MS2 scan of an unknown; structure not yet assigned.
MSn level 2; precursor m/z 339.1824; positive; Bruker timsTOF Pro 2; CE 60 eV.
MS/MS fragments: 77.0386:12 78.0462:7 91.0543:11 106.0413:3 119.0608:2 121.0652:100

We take [M+H]+, so the intact neutral weighs 339.1824 - 1.0073 = 338.1751 Da.
38 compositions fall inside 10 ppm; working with C19H22N4O2 (+2.5 ppm; RDBE 11).
Here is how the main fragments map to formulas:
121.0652 C8H9O+, loss of C11H14N4O; methoxybenzyl
91.0543 C7H7+, loss of C12H16N4O2; benzyl/tropylium
78.0462 C6H6+, loss of C13H17N4O2
77.0386 C6H5+, loss of C13H18N4O2; phenyl
Fragment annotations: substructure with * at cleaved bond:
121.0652 *Cc1ccc(OC)cc1
91.0543 *Cc1ccc(*)cc1
78.0462 *c1ccc(*)cc1
77.0386 *c1ccc(*)cc1
Confirmed: COc1ccc(CNC(=O)NCCCn2cnc3ccccc32)cc1 (C19H22N4O2).
